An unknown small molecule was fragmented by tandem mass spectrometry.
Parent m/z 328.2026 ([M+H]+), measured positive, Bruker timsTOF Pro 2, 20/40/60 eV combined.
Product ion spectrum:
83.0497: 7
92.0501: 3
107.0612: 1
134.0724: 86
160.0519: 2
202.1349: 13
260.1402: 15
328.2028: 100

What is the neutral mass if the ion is [M+H]+? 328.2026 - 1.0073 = 327.1953 Da.
Even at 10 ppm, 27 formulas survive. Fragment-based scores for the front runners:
C12H25N9S -0.1 ppm, 100%
C16H26FN3O3 -1.5 ppm, 100%
C19H25N3O2 +2.0 ppm, 100%
C17H30NO3P -3.1 ppm, 100%
C14H26ClN7 +4.6 ppm, 100%
C19H25N3O2 and C12H25N9S tie on the fragments. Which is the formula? C19H25N3O2 (+2.0 ppm, RDBE 9).
Main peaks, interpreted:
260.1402 C14H18N3O2+, loss of C5H8
202.1349 C12H16N3+, loss of C7H10O2
134.0724 C7H8N3+, loss of C12H18O2
83.0497 C5H7O+, loss of C14H19N3O
Formula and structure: C19H25N3O2; O=C(CC1CCOCC1)Nc1nc2ccccc2n1C1CCCC1
